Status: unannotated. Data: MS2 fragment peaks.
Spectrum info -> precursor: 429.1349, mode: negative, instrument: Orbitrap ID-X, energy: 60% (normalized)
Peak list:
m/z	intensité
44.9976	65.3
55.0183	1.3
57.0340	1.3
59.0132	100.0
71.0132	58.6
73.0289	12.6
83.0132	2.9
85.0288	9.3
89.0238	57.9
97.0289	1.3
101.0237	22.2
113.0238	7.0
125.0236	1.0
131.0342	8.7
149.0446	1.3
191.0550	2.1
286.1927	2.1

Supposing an [M+HCOO]- ion, M works out to 429.1349 - 44.9982 = 384.1367 Da.
Note: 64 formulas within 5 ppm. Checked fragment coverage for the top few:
C11H25F4N4O2PS -1.3 ppm, 100%
C25H20O4 +1.4 ppm, 99%
C22H21FO5 -1.6 ppm, 99%
C13H24N2O11 -3.4 ppm, 99%
C13H24N2O11 and C11H25F4N4O2PS explain the fragments about equally well. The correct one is C13H24N2O11 (-3.4 ppm, RDBE 3).
Formulas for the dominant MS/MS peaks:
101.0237 C4H5O3-, loss of C10H20N2O10
89.0238 C3H5O3-, loss of C11H20N2O10
71.0132 C3H3O2-, loss of C11H22N2O11
59.0132 C2H3O2-, loss of C12H22N2O11; acetate or sugar cross-ring ion
44.9976 CHO2-, loss of C13H24N2O11
Confirmed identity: Macrozamin, C13H24N2O11, C[N+]([O-])=NCOC1OC(COC2OCC(O)C(O)C2O)C(O)C(O)C1O
